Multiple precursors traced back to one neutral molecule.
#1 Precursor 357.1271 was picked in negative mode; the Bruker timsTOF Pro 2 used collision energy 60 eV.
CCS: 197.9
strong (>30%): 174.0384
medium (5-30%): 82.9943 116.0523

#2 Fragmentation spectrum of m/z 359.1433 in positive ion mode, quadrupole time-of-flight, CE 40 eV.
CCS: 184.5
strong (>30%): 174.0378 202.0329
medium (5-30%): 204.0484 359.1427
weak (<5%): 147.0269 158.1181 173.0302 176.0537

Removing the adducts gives 358.1344 from 357.1271 as [M-H]-; 358.1360 from 359.1433 as [M+H]+.
{"formula": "C19H22N2O3S", "fragments": "from the [M+H]+ precursor, 204.0484 C11H10NOS+; 202.0329 C11H8NOS+; 174.0378 C10H8NS+", "smiles": "Cc1nc(-c2ccsc2)ccc1C(=O)N1CCCC(CCC(=O)O)C1", "name": "3-{1-[2-methyl-6-(thiophen-3-yl)pyridine-3-carbonyl]piperidin-3-yl}propanoic acid"}
